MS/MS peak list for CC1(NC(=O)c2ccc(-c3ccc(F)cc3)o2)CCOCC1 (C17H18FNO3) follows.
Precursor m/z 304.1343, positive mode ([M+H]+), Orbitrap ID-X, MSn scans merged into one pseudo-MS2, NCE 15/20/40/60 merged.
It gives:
# +++, 30-100%
133.045	189.035	206.061
# ++, 5-30%
44.013	83.029	107.029	115.054	135.060	163.055
# +, 0-5%
57.014	63.023	64.014	99.080	109.045
